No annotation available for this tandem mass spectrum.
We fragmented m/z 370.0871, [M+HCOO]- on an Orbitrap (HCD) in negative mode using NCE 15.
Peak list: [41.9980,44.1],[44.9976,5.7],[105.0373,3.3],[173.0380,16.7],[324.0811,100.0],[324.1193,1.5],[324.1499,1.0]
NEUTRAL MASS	325.0896
PRECURSOR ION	C15H17FN3O5S-
FRAGMENTS	324.0811 C14H15FN3O3S-, 105.0373 C4H9OS-, 41.9980 CNO-
NEUTRAL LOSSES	CH2O2 (formic acid from the adduct) to 324.0811
DIAGNOSTIC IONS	41.9980 = cyanate
FORMULA	C14H16FN3O3S
RDBE	8
SMILES	CCOCCSc1nnc(CNC(=O)c2ccc(F)cc2)o1
